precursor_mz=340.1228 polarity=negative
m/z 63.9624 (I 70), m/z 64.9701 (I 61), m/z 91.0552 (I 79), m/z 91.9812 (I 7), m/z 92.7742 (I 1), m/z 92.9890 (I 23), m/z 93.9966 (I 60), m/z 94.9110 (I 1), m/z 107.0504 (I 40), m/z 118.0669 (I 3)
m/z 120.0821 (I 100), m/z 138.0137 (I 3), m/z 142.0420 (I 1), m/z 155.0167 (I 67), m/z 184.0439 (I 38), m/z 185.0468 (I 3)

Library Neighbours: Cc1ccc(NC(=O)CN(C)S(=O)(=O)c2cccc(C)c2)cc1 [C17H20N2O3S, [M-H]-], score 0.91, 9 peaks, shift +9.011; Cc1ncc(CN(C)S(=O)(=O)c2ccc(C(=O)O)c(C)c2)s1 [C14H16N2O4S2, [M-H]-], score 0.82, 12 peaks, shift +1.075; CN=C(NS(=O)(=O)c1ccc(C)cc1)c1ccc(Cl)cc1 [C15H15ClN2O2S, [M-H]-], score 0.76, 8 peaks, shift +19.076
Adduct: [M-H]-
Formula: C16H23NO5S
Precursor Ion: C16H22NO5S-
Smiles: COC1CCC(N(C)S(=O)(=O)c2cc(C)ccc2C(=O)O)CC1
Instrument: Bruker timsTOF Pro 2
Collision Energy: 60 eV
Ccs: 180.8
